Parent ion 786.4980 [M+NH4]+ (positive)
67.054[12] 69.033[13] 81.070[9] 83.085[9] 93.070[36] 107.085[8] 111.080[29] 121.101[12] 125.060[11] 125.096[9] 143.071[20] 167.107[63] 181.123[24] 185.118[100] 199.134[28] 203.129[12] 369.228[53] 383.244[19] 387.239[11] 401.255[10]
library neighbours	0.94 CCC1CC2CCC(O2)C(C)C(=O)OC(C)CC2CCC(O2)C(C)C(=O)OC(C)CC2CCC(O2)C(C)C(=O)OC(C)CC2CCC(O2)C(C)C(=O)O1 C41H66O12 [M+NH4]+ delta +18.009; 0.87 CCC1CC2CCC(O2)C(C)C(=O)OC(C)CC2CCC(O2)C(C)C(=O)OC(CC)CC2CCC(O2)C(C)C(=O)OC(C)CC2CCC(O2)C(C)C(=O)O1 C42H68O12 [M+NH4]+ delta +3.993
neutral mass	768.4660
formula	C41H68O13
fragments	369.228 C20H33O6+; 199.134 C11H19O3+; 185.118 C10H17O3+; 181.123 C11H17O2+; 167.107 C10H15O2+; 143.071 C7H11O3+; 111.080 C7H11O+; 93.070 C7H9+
class	Tetracarboxylic acids and derivatives
smiles	O=C(OC(C)CC1CCC(C(C)C(=O)O)O1)C(C)C1CCC(CC(C)OC(=O)C(C)C2CCC(CC(C)OC(=O)C(C)C3CCC(CC(O)CC)O3)O2)O1
instrument	Orbitrap ID-X
collision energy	NCE 20/30/60 merged
